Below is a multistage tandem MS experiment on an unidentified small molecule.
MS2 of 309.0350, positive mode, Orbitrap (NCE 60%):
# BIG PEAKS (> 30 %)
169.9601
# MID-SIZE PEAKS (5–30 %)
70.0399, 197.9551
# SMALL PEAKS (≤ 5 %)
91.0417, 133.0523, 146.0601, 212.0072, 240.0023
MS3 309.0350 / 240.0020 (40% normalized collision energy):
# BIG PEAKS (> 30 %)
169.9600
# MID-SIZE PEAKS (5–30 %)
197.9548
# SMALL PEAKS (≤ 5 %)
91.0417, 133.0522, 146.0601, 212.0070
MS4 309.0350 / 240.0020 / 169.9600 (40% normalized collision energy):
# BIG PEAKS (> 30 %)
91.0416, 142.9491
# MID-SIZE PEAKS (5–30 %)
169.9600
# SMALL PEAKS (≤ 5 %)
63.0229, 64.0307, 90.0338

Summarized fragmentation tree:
C12H14BrN4O+, minus C2H3N3 gives C10H11BrNO+, minus C4H6O gives C6H5BrN+
Fragmented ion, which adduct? [M+H]+. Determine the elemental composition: C12H13BrN4O. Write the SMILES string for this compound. CC(Cn1cncn1)C(=O)Nc1ccc(Br)cc1.
